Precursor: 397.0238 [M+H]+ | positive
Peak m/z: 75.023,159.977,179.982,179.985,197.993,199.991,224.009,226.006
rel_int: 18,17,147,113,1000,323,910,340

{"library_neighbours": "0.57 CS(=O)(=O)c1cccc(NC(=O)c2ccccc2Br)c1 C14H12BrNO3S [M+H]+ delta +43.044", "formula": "C14H12ClF3N2O4S", "precursor_ion": "C14H13ClF3N2O4S+", "fragments": "224.009 C8H6ClF3NO+; 197.993 C6H4ClF3NO+; 179.982 C6H2ClF3N+", "smiles": "NS(=O)(=O)c1ccc(OCCn2cc(C(F)(F)F)cc(Cl)c2=O)cc1", "instrument": "Bruker timsTOF Pro 2", "collision_energy": "60 eV", "ccs": "172.8"}
